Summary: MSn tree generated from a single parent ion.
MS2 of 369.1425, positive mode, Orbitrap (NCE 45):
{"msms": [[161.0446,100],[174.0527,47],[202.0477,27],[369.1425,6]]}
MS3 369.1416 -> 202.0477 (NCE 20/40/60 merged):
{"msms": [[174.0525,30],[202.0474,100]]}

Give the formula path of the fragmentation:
C18H22N2NaO5+ -(C9H13NO2)-> C9H9NNaO3+
- Precursor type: [M+Na]+
- Neutral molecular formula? C18H22N2O5
- Any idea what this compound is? 2-(5-methoxy-2-methyl-4-oxopyridin-1(4H)-yl)-N-(2-(2-methoxyphenoxy)ethyl)acetamide
- Compound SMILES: COc1ccccc1OCCNC(=O)Cn1cc(OC)c(=O)cc1C
